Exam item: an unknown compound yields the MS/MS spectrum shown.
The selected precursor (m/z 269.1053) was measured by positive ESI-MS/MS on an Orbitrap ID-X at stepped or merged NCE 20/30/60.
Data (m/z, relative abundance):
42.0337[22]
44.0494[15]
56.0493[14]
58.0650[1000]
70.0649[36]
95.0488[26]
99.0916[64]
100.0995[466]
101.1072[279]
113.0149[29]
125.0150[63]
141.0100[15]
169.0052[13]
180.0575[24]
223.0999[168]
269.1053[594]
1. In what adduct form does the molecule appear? [M+H]+
2. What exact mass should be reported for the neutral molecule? 268.0979
3. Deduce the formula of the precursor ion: C13H18ClN2O2+
4. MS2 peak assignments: 223.0999 C12H16ClN2+, 101.1072 C5H13N2+, 100.0995 C5H12N2+, 99.0916 C5H11N2+, 58.0650 C3H8N+
5. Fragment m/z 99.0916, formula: C5H11N2+
6. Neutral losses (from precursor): CH2O2 (formic acid (or H2O + CO)) to 223.0999
7. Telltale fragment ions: 125.0150 = chlorobenzyl
8. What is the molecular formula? C13H17ClN2O2
9. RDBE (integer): 6
10. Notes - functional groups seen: carboxylic acid; tertiary amine; benzene ring; piperazine; aryl chloride
11. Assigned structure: CN1CCN(C(C(=O)O)c2cccc(Cl)c2)CC1
